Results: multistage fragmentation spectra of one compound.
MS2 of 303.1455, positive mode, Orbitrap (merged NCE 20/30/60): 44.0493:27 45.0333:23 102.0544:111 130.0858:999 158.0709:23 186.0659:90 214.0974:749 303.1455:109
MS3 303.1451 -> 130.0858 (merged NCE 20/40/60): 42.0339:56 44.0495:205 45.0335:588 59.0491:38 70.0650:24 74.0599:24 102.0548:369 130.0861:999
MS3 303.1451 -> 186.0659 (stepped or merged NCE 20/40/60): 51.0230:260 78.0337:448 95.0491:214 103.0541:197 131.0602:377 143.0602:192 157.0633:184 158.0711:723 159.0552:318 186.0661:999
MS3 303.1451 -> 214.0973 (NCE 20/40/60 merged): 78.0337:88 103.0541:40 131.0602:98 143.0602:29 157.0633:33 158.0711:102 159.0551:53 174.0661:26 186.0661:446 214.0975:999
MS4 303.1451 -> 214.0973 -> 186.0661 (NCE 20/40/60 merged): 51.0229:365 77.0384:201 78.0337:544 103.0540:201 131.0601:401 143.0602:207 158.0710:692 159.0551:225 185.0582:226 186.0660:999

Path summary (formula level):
C15H19N4O3+ -(C9H7N3O)-> C6H12NO2+
C15H19N4O3+ -(C5H11NO2)-> C10H8N3O+
C15H19N4O3+ -(C3H7NO2)-> C12H12N3O+ -(C2H4)-> C10H8N3O+
1. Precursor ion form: [M+H]+
2. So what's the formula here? C15H18N4O3
3. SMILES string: n1c(-c2cccnc2)ccc(=O)n1CCCNC(=O)COC
